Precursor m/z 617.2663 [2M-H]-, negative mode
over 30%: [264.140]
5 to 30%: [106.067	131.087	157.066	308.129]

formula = C19H19NO3
precursor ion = C38H37N2O6-
fragments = 308.129 C19H18NO3-, 264.140 C18H18NO-, 157.066 C11H9O-, 131.087 C10H11-, 106.067 C7H8N-
rdbe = 11
smiles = O=C(O)Cc1cccc(NC(=O)Cc2cccc(C3CC3)c2)c1
instrument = Bruker timsTOF Pro 2
collision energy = 20/40/60 eV combined
ccs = 238.8
